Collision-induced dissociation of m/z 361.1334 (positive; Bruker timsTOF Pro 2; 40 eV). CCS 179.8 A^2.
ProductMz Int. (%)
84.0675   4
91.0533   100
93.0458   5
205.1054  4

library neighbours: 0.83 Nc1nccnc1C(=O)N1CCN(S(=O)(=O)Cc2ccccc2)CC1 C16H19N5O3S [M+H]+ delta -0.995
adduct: [M+H]+
formula: C17H20N4O3S
fragments: 93.0458 C5H5N2+; 91.0533 C7H7+; 84.0675 C4H8N2+
smiles: c1(C)cnc(C(=O)N2CCN(S(=O)(=O)Cc3ccccc3)CC2)cn1
